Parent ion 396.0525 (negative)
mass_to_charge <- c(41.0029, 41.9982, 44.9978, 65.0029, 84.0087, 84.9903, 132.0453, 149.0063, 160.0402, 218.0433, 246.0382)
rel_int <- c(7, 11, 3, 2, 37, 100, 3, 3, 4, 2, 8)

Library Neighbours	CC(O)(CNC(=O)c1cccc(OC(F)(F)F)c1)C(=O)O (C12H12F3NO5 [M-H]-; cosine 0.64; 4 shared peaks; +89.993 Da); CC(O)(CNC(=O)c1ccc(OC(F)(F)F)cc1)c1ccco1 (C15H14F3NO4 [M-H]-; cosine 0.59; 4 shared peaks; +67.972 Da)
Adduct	[M-H]-
Formula	C18H14F3NO4S
Fragments	84.9903 CF3O-, 84.0087 C3H2NO2-, 41.9982 CNO-
Diagnostic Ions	41.9982 = cyanate
Smiles	c1(OC(F)(F)F)ccc(C(=O)NCC(O)c2ccc(-c3cccs3)o2)cc1
Instrument	Orbitrap ID-X
Collision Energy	60% (normalized)
